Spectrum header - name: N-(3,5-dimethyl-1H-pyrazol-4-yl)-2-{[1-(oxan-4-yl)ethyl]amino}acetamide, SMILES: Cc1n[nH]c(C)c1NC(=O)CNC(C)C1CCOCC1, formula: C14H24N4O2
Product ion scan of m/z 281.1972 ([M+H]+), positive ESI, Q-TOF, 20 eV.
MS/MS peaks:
169.109 (999) "C7H13N4O+", 281.198 (873) "C14H25N4O2+", 112.087 (660) "C5H10N3+", 113.097 (523) "C7H13O+", 142.123 (274) "C8H16NO+", 95.086 (188) "C7H11+", 181.109 (55) "C8H13N4O+", 111.081 (50) "C7H11O+"
Ion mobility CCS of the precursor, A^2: 172.7
